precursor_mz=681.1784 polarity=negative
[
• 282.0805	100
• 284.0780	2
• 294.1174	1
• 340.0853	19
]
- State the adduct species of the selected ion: [2M-H]-
- Identify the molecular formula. C15H19NO6S
- Write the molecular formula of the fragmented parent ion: C30H37N2O12S2-
- What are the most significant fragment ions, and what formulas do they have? 340.0853 C15H18NO6S-; 282.0805 C13H16NO4S-
- Any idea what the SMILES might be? CC1(C)OCC2CC21NS(=O)(=O)c1ccc(OCC(=O)O)cc1
- Instrument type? Bruker timsTOF Pro 2
- Energy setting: 40 eV
- Collision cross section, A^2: 255.2
